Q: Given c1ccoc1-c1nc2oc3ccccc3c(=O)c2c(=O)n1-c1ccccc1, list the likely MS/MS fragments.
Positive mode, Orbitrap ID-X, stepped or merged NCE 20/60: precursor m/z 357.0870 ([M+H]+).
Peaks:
77.0385,3 "C6H5+"
95.0489,7
105.0445,3
121.0282,5
169.0396,10 "C10H5N2O+"
170.0599,32
188.0342,5
264.0655,13
281.0560,11 "C15H9N2O4+"
289.0611,6 "C17H9N2O3+"
357.0866,100 "C21H13N2O4+"
